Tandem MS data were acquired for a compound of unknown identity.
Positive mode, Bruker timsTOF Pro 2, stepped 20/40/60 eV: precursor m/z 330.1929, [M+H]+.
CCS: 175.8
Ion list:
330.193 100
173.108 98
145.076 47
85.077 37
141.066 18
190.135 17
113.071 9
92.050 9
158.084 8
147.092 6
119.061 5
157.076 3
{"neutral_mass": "329.1852", "fragments": "173.108 C11H13N2+; 145.076 C9H9N2+; 85.077 C4H9N2+", "formula": "C17H23N5O2", "groups": "amide; lactam; secondary amine; benzene ring; piperazine; imidazole", "name": "N-[1-(1-ethyl-1H-1,3-benzodiazol-2-yl)ethyl]-2-(2-oxopiperazin-1-yl)acetamide", "smiles": "CCn1c(C(C)NC(=O)CN2CCNCC2=O)nc2ccccc21"}
